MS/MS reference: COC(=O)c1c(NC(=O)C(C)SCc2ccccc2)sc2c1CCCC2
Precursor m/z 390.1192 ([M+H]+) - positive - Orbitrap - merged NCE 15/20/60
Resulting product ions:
91.054   77 (C7H7+) | 117.070   6 | 151.058   6 (C9H11S+)
178.032   4 (C9H8NOS+) | 180.048   20 (C9H10NOS+) | 192.048   3 (C10H10NOS+)
206.063   80 (C11H12NOS+) | 212.074   15 (C10H14NO2S+) | 224.074   4 (C11H14NO2S+)
234.058   100 (C12H12NO2S+) | 358.093   63 (C19H20NO2S2+) | 390.119   11 (C20H24NO3S2+)
